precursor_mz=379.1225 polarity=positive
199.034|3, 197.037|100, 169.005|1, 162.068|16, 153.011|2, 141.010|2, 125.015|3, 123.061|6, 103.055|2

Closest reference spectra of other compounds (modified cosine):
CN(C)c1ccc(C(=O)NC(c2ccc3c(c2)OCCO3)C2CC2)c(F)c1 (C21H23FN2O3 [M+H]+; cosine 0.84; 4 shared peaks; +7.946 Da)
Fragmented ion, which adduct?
[M+H]+
Elemental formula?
C19H20ClFN2O3
SMILES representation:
O=C(NCCc1ccc(F)cc1)NCCc1cc(Cl)c2c(c1)OCCO2
Instrument:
Bruker timsTOF Pro 2
Which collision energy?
40 eV
CCS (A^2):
181.0
